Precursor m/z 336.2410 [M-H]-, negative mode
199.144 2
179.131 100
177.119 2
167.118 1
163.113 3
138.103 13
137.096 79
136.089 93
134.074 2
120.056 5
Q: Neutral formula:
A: C17H31N5O2
Q: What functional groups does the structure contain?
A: methoxy; urea
Q: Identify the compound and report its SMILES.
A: CCC(CC)(CNC(=O)N1CCn2c(C(C)C)nnc2C1C)OC
Q: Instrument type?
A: Bruker timsTOF Pro 2
Q: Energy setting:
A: 40 eV
Q: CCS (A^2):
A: 185.7
